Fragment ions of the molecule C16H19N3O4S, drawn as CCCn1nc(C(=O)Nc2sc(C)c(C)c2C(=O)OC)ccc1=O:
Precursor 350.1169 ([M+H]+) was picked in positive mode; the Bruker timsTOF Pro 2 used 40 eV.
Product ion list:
<mz>95.025 123.020 154.033 165.067 180.012 247.031 248.042 276.045</mz>
<intensity>5 30 12 6 44 10 14 100</intensity>
